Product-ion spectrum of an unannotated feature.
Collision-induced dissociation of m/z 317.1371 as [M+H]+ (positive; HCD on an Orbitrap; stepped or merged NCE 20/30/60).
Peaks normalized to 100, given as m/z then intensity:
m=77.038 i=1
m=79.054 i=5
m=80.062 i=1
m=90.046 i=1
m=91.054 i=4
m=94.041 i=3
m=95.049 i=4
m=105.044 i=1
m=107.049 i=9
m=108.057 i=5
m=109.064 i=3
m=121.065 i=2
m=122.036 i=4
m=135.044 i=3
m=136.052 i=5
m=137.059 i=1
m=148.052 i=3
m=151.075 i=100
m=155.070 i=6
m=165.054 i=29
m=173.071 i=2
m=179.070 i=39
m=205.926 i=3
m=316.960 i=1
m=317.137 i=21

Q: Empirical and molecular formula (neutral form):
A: C18H20O5
Q: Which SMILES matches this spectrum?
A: COc1ccc(CC(=O)c2ccc(OC)c(OC)c2)cc1OC
Q: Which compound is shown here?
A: 1,2-bis(3,4-dimethoxyphenyl)ethanone
